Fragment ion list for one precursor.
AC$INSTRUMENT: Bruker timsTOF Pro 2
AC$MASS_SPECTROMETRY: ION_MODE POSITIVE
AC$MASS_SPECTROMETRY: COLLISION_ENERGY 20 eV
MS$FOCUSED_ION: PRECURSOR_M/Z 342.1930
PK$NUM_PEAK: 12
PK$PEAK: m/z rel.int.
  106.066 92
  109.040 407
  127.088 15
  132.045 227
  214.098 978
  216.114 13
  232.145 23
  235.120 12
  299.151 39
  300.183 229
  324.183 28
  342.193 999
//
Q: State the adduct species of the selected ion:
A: [M+H]+
Q: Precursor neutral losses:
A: C2H2O (ketene) to 300.183
Q: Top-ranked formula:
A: C18H23N5O2
Q: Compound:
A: N-{3-[(4-acetylpiperazin-1-yl)methyl]phenyl}-1-methyl-1H-pyrazole-4-carboxamide
Q: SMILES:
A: CC(=O)N1CCN(Cc2cccc(NC(=O)c3cnn(C)c3)c2)CC1
